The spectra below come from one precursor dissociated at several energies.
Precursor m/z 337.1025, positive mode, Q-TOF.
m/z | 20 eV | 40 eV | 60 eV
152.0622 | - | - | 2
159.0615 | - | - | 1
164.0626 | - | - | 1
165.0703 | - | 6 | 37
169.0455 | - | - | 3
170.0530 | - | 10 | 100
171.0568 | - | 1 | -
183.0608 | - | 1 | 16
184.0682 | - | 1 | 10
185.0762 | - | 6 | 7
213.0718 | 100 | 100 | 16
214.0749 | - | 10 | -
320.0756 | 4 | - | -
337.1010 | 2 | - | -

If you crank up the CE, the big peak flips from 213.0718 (C14H10FO+) to 170.0530 (C12H7F+).
ADDUCT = [M+H]+
FORMULA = C16H17FN2O3S
SMILES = Cc1ccc(-c2ccc(C(=O)NCCS(N)(=O)=O)c(F)c2)cc1
